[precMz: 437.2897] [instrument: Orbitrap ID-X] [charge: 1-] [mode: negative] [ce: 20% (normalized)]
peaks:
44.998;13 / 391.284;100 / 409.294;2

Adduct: [M+HCOO]-
Candidate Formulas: C18H41N4O3P (-0.3 ppm), C25H41FS (+0.5 ppm), C19H41ClN4O2 (-0.8 ppm), C24H40O4 (-3.0 ppm); 9 CHNOPSFCl formulas within 5 ppm
Formula: C24H40O4
Fragments: 391.284 C24H39O4-, 44.998 CHO2-
Class: Bile acids, alcohols and derivatives
Np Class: Terpenoids / Steroids
Smiles: CC(CCC(=O)O)C1CCC2C3CC(O)C4CC(O)CCC4(C)C3CCC12C
Name: Hyodeoxycholic acid
